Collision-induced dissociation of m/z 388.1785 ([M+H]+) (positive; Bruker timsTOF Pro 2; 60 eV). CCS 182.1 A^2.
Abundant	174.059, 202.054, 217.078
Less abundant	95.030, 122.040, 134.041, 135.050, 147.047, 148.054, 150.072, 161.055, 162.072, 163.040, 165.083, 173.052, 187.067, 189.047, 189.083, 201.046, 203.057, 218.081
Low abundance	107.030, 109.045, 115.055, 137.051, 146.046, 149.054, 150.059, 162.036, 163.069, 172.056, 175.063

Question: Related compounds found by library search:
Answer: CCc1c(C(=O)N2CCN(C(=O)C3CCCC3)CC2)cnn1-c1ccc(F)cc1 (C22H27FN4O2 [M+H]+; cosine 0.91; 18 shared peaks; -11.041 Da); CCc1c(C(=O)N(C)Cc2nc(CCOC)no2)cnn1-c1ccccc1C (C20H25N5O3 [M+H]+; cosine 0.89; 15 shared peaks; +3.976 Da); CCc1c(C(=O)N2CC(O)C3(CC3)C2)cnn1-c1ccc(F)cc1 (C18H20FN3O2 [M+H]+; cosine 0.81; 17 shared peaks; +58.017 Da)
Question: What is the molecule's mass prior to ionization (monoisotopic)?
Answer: 387.1707
Question: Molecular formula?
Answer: C19H22FN5O3
Question: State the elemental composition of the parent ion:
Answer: C19H23FN5O3+
Question: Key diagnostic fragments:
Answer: 109.045 = fluorobenzyl
Question: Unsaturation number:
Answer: 11
Question: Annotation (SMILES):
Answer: CCc1c(C(=O)N(C)Cc2nc(CCOC)no2)cnn1-c1ccc(F)cc1
